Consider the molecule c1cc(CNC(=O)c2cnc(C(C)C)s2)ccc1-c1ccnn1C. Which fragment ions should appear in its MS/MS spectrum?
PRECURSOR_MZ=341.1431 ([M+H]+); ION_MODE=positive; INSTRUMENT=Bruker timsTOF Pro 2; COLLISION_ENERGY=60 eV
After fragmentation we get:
+ (<5%): 169.0768, 138.0018
++ (5-30%): 186.1038, 159.0926, 156.0687, 155.0612, 144.0816, 143.0743, 130.0659, 127.0526, 126.0385, 115.0552, 113.0304, 103.0548, 83.9912
+++ (>30%): 325.1130, 171.0930, 157.0771, 128.0612, 112.0224
